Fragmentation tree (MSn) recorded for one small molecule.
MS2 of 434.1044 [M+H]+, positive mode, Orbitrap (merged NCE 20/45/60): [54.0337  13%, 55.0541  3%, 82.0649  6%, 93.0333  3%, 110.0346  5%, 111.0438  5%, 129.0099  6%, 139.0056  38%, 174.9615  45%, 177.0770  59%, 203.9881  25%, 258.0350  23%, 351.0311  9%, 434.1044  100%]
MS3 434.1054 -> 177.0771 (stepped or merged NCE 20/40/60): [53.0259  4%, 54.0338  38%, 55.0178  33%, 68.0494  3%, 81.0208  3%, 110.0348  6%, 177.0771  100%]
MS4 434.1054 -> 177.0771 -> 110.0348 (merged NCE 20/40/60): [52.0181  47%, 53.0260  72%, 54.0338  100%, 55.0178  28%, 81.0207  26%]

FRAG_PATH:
C19H21ClN5O3S+ -(C11H12ClNO2S)-> C8H9N4O+
Formula	C19H20ClN5O3S
Smiles	O=S(=O)(c1ccccc1Cl)N1CCC(COc2ccc3nnc(C4CC4)n3n2)C1
